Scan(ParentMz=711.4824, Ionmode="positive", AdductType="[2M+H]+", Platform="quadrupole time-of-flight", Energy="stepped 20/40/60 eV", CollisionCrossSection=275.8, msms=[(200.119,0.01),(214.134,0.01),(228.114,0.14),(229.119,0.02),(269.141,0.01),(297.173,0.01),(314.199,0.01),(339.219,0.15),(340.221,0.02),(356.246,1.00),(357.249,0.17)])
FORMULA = C20H29N5O
SMILES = CC(N)C1CCCN(C(=O)c2cc(C3CC3)nc3c2cnn3C(C)C)C1
